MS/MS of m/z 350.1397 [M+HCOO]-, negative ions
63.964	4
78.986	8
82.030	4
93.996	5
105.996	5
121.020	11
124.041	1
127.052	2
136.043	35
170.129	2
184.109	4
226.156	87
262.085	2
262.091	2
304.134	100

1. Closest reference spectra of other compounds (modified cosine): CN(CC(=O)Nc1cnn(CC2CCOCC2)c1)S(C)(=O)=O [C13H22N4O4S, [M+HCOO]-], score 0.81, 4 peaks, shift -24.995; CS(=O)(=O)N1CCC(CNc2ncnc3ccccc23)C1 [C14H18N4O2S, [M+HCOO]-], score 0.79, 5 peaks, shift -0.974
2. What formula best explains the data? C12H23N3O4S
3. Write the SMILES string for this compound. CC(C)N(CCCNC(=O)C1CCC(=O)N1)S(C)(=O)=O
4. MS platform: Bruker timsTOF Pro 2
5. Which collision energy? 20/40/60 eV combined
6. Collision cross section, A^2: 177.5
